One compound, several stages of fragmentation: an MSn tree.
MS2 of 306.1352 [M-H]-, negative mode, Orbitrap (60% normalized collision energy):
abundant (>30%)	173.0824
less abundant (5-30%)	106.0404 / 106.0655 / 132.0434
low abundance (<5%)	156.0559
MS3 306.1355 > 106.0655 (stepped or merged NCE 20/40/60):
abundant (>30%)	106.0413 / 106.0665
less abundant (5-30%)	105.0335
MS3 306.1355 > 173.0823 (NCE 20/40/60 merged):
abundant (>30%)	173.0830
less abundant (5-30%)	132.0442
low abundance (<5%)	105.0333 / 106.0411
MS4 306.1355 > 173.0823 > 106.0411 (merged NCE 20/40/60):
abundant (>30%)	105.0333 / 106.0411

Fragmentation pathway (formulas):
C17H16N5O- -(C10H8N4O)-> C7H8N-
C17H16N5O- -(C8H7NO)-> C9H9N4-
{"formula": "C17H17N5O", "smiles": "Cc1ccc(NC(=O)Nc2cccn3nc(C4CC4)nc23)cc1", "name": "3-{2-CYCLOPROPYL-[1,2,4]TRIAZOLO[1,5-A]PYRIDIN-8-YL}-1-(4-METHYLPHENYL)UREA"}
